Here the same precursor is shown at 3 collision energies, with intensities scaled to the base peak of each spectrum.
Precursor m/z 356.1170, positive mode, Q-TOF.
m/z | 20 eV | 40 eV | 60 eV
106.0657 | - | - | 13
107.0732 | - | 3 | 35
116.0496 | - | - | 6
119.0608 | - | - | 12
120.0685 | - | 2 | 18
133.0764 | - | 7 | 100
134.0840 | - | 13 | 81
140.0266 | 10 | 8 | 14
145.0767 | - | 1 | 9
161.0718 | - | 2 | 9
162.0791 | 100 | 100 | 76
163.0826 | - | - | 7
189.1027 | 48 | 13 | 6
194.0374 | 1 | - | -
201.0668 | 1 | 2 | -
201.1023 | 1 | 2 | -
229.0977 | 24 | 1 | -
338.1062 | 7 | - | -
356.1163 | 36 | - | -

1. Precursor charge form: [M+H]+
2. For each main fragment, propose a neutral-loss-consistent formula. 229.0977 C13H13N2O2+, 189.1027 C11H13N2O+, 140.0266 C7H7ClN+, 134.0840 C8H10N2+, 133.0764 C8H9N2+, 120.0685 C7H8N2+, 119.0608 C7H7N2+, 107.0732 C7H9N+
3. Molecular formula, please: C19H18ClN3O2
4. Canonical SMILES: O=C1CCc2cc(NC3CCN(c4cccc(Cl)c4)C3=O)ccc2N1
